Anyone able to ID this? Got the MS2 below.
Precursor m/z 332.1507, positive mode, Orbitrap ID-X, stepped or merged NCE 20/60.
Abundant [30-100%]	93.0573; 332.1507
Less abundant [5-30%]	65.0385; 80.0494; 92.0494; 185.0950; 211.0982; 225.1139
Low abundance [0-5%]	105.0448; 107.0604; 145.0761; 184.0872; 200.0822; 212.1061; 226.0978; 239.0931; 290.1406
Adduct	[M+H]+
Formula	C19H17N5O
Smiles	Cc1nc(-c2cccnc2)nc2c1CCC(=O)N2Cc1ccncc1
Name	4-METHYL-2-(PYRIDIN-3-YL)-8-[(PYRIDIN-4-YL)METHYL]-5H,6H,7H,8H-PYRIDO[2,3-D]PYRIMIDIN-7-ONE
